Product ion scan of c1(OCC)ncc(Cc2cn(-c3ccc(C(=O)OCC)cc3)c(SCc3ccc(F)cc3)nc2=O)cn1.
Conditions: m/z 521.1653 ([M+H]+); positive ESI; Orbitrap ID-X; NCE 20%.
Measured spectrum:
peaks = [(109.0443,100,"C7H6F+"),(161.0342,3),(189.0655,6),(493.1330,5,"C25H22FN4O4S+"),(521.1648,40,"C27H26FN4O4S+")]
